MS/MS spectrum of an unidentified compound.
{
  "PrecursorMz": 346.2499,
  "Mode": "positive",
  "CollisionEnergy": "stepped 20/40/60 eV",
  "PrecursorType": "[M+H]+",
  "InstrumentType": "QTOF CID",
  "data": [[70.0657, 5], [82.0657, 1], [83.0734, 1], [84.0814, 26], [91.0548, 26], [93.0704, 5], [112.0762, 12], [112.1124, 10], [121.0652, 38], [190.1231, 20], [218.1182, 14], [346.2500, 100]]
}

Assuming [M+H]+, subtracting the adduct gives 346.2499 - 1.0073 = 345.2426 Da for the neutral.
Within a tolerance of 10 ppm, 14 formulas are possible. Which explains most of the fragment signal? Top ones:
C20H31N3O2 +2.9 ppm, 100%
C15H32ClN7 +5.4 ppm, 55%
C13H28FN9O +7.4 ppm, 79%
With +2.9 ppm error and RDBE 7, C20H31N3O2 fits the fragments better than the alternatives.
Main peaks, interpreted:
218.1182 C13H16NO2+, loss of C7H16N2
190.1231 C12H16NO+, loss of C8H16N2O
121.0652 C8H9O+, loss of C12H23N3O
112.1124 C7H14N+, loss of C13H18N2O2
112.0762 C6H10NO+, loss of C14H22N2O
93.0704 C7H9+, loss of C13H23N3O2
91.0548 C7H7+, loss of C13H25N3O2; benzyl/tropylium
84.0814 C5H10N+, loss of C15H22N2O2; tetrahydropyridinium (piperidine type)
70.0657 C4H8N+, loss of C16H24N2O2; pyrrolinium (proline/pyrrolidine immonium)
Q: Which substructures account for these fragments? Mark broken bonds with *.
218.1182 *Cc1ccccc1OCC(=O)N1CCCC1
121.0652 *COc1ccccc1C*
112.1124 *CC1CCCN(C)C1
112.0762 *CC(=O)N1CCCC1
Hence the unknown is C1CCCN1C(=O)COc1ccccc1CNCC1CCCN(C)C1, corresponding to C20H31N3O2.
